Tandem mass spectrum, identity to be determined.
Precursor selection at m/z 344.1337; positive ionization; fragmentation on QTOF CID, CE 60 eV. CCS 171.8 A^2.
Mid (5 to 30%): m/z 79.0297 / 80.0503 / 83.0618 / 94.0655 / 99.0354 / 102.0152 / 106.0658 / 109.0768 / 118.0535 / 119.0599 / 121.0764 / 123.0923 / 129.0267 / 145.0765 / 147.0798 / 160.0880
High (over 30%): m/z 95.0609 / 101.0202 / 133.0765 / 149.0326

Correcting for [M+H]+, the parent compound comes out at 344.1337 - 1.0073 = 343.1264 Da.
Mass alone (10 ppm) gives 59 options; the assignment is C14H16F3N5O2, error +2.4 ppm, RDBE 8.
Can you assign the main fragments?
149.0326 C5H4F3N2+, loss of C9H13N3O2
133.0765 C8H9N2+, loss of C6H8F3N3O2
121.0764 C7H9N2+, loss of C7H8F3N3O2
119.0599 C7H7N2+, loss of C7H10F3N3O2
102.0152 C4H2F2N+, loss of C10H15FN4O2
99.0354 C4H4FN2+, loss of C10H13F2N3O2
95.0609 C5H7N2+, loss of C9H10F3N3O2
83.0618 C4H7N2+, loss of C10H10F3N3O2
Substructure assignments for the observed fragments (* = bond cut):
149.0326 *Cn1ccc(C(F)(F)F)n1
95.0609 *C(*)c1ccnn1C
83.0618 *c1ccnn1C
Thus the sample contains N-[(2S,3S)-2-(1-methyl-1H-pyrazol-5-yl)oxolan-3-yl]-2-[3-(trifluoromethyl)-1H-pyrazol-1-yl]acetamide (C14H16F3N5O2), drawn as Cn1nccc1C1OCCC1NC(=O)Cn1ccc(C(F)(F)F)n1.
